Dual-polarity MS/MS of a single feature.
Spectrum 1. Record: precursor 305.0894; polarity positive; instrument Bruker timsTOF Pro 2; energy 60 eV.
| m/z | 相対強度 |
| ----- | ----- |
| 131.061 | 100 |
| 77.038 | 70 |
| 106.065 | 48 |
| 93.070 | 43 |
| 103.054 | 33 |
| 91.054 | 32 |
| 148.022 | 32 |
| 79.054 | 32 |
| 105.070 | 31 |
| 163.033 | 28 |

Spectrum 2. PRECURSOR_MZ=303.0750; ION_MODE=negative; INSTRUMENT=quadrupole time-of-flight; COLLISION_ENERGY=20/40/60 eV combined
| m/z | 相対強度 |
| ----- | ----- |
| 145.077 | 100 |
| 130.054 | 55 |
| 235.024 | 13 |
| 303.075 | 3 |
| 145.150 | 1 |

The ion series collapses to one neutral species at 304.0821 from 305.0894 as [M+H]+, 304.0823 from 303.0750 as [M-H]-.
State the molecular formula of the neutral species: C14H16N4S2. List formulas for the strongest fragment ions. from the [M+H]+ precursor, 106.065 C7H8N+, 103.054 C8H7+, 93.070 C7H9+, 91.054 C7H7+, 77.038 C6H5+. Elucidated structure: C(CCC#N)Sc1nnc(Nc2ccc(CC)cc2)s1.
